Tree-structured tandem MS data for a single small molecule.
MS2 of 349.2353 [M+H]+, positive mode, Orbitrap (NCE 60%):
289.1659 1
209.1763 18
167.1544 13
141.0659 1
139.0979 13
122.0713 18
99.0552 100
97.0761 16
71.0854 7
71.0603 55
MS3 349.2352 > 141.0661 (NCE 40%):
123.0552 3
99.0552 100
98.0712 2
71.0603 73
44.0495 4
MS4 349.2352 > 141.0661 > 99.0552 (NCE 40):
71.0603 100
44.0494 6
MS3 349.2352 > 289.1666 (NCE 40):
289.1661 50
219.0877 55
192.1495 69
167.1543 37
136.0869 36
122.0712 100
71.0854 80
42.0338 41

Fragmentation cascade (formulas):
C17H29N6O2+ -(C11H20N4)-> C6H9N2O2+ -(C2H2O)-> C4H7N2O+
C17H29N6O2+ -(C2H8N2)-> C15H21N4O2+
formula: C17H28N6O2
smiles: CCCCCn1nc(C)c(C=NNC(=O)CC2NCCNC2=O)c1C
